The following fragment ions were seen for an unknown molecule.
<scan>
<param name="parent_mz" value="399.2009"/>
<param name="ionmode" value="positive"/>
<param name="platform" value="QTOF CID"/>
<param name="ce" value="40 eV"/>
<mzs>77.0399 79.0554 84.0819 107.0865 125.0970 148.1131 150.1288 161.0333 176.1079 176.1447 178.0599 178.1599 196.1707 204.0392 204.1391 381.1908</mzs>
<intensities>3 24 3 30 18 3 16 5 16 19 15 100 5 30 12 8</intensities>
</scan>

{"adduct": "[M+H]+", "neutral_mass": "398.1930", "fragments": "204.0392 C7H5F3N3O+; 178.0599 C6H7F3N3+; 125.0970 C8H13O+", "formula": "C19H25F3N4O2", "smiles": "CC1(C)CN(C(=O)NCc2nccc(C(F)(F)F)n2)CC2(CC3CCC2C3)O1"}
